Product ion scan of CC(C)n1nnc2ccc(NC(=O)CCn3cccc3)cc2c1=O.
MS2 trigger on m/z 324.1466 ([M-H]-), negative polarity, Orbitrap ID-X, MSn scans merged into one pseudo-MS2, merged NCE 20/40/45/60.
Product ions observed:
324.1467, 57 "C17H18N5O2-" | 229.0983, 14 | 211.0873, 8 | 209.0720, 29 | 159.0199, 100 | 142.0299, 35 | 103.0303, 42 | 66.0346, 41 "C4H4N-"
